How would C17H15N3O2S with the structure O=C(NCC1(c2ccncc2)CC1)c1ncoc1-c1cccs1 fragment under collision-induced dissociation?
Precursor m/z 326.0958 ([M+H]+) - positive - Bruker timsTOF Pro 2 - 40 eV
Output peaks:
m/z=94.995; intensity=0.039 | m/z=103.054; intensity=0.032; label=C8H7+ | m/z=104.050; intensity=0.108; label=C7H6N+ | m/z=105.070; intensity=0.029 | m/z=110.990; intensity=0.030
m/z=115.054; intensity=0.046; label=C9H7+ | m/z=117.058; intensity=0.470; label=C8H7N+ | m/z=120.081; intensity=0.049; label=C8H10N+ | m/z=122.006; intensity=0.484; label=C6H4NS+ | m/z=122.990; intensity=0.030
m/z=130.066; intensity=0.664; label=C9H8N+ | m/z=132.081; intensity=0.804; label=C9H10N+ | m/z=150.001; intensity=0.357; label=C7H4NOS+ | m/z=175.088; intensity=0.030; label=C10H11N2O+ | m/z=177.996; intensity=1.000; label=C8H4NO2S+
m/z=179.993; intensity=0.062
